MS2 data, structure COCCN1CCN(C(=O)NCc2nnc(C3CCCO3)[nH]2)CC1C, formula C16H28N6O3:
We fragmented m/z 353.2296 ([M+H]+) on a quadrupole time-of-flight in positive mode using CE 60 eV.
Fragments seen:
70.0657	20	C4H8N+
84.0812	46	C5H10N+
96.0445	26	C5H6NO+
97.0766	32	C5H9N2+
98.0841	25	C5H10N2+
98.0973	27	C6H12N+
102.0921	100	C5H12NO+
108.0560	13	C5H6N3+
112.1005	23	C6H12N2+
122.0722	13	C6H8N3+
125.0717	12	C6H9N2O+
127.1238	48	C7H15N2+
134.0722	84	C7H8N3+
152.0829	12	C7H10N3O+
153.1030	22	C8H13N2O+
159.1496	67	C8H19N2O+
160.0771	17
161.0799	30
188.0715	40
189.0747	36
